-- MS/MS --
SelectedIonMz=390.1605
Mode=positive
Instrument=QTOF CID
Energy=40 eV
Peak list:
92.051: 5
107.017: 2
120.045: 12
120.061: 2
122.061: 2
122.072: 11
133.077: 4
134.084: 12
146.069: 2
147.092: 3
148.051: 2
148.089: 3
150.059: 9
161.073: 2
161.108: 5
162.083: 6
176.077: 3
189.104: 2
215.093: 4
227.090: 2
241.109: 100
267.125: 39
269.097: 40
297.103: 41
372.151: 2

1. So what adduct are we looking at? [M+H]+
2. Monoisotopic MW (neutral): 389.1522
3. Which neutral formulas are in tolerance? C16H28N3O4PS (-1.5 ppm), C18H23N5O3S (+2.7 ppm), C24H24NO2P (-3.2 ppm), C14H27F3N3O2PS (+4.8 ppm), C12H28N3O9P (-7.9 ppm); 101 CHNOPSFCl formulas within 10 ppm
4. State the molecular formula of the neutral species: C18H23N5O3S
5. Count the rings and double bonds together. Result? 10
6. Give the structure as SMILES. CS(=O)(=O)CCN1CCN(c2ccc(C(=O)Nc3ccccc3)nn2)CC1
